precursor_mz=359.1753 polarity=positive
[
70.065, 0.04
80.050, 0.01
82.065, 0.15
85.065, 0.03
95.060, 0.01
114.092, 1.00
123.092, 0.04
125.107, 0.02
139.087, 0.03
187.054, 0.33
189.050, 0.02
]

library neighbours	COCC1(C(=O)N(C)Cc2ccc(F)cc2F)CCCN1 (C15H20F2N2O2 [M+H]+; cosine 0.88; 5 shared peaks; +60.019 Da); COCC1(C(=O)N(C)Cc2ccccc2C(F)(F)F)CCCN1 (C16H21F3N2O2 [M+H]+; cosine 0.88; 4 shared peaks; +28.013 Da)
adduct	[M+H]+
formula	C15H26N4O4S
fragments	114.092 C6H12NO+; 82.065 C5H8N+; 70.065 C4H8N+
smiles	CCn1nc(C)c(S(=O)(=O)N2CCCC2(COC)C(=O)NC)c1C
instrument	Bruker timsTOF Pro 2
collision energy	40 eV
ccs	178.8
